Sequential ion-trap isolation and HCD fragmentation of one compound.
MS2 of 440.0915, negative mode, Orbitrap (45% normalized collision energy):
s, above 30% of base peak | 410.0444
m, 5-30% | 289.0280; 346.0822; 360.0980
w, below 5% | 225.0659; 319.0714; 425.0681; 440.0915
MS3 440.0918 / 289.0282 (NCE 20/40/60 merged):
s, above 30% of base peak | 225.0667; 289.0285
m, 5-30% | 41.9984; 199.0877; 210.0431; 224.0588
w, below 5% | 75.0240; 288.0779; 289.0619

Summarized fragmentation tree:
C21H18N3O6S-, minus C8H9NO2 gives C13H9N2O4S-
Q: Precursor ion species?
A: [M-H]-
Q: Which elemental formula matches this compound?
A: C21H19N3O6S
Q: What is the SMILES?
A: COc1ccc(OC)c(NS(=O)(=O)c2ccc3c(c2)C(=O)N(C)c2ncccc2O3)c1
